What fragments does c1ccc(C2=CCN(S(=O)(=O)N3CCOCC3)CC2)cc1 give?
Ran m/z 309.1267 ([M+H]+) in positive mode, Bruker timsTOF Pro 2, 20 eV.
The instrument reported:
{"mz_array": [84.0448,131.0859,143.0861,150.0225,158.0976,179.0490,309.1271],
 "intensity_array": [37,5,12,4,2,100,3]}
CCS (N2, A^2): 169.8
